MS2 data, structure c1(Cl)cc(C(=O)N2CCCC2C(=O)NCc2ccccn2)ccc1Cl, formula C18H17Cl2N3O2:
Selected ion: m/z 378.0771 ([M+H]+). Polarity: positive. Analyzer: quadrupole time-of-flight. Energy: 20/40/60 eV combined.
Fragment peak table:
144.9613:16 172.9570:100 242.0143:38 270.0088:17 360.0672:9 378.0783:21
